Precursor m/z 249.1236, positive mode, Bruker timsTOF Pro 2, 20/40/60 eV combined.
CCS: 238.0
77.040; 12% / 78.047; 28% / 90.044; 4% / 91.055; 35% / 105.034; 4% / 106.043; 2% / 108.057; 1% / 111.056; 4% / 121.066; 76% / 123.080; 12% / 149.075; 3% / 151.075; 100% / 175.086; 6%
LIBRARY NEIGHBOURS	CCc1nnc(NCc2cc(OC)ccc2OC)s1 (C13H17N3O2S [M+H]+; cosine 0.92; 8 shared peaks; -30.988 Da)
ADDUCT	[M+H]+
FORMULA	C13H16N2O3
PRECURSOR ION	C13H17N2O3+
FRAGMENTS	175.086 C10H11N2O+; 151.075 C9H11O2+; 123.080 C8H11O+; 121.066 C8H9O+; 105.034 C7H5O+; 91.055 C7H7+; 78.047 C6H6+; 77.040 C6H5+
SMILES	COc1ccc(OC)c(CNc2cc(C)on2)c1
NAME	N-[(2,5-dimethoxyphenyl)methyl]-5-methyl-1,2-oxazol-3-amine
